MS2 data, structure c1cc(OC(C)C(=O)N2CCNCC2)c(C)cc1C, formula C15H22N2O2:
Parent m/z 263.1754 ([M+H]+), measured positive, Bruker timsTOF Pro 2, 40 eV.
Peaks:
68.0499 19 C4H6N+
77.0391 13 C6H5+
79.0546 22 C6H7+
84.0814 13 C5H10N+
85.0762 77 C4H9N2+
86.0843 35 C4H10N2+
87.0919 24 C4H11N2+
103.0547 13 C8H7+
105.0705 100 C8H9+
113.1082 29 C6H13N2+
121.1016 16 C9H13+
149.0972 35 C10H13O+
